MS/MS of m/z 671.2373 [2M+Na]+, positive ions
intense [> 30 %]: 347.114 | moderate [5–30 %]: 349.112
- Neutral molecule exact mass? 324.1241
- Predicted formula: C16H21ClN2O3
- Which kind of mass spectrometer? Bruker timsTOF Pro 2
- Which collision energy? 60 eV
- Collision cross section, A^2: 260.6
